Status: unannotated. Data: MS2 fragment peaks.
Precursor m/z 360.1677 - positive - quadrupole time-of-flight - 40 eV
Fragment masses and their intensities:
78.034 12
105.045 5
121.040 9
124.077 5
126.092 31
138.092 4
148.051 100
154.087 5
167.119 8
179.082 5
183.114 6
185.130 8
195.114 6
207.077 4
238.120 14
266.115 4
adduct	[M+H]+
formula	C17H21N5O4
smiles	CNC(=O)C12CCOCC1CN(C(=O)Cn1nc3ccccn3c1=O)C2
